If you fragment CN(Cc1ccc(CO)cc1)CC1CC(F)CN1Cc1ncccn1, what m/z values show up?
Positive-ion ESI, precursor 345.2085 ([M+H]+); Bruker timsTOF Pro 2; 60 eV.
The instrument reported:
|m/z|Int.|
|---:|---:|
|77.0392|7|
|79.0297|6|
|80.0501|49|
|86.0406|6|
|91.0545|5|
|93.0452|10|
|100.0561|6|
|101.0639|15|
|107.0608|100|
|114.0718|14|
|131.0612|5|
|157.0762|8|
|172.0874|8|
|174.1031|12|
|194.1091|8|
Collision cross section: 178.7
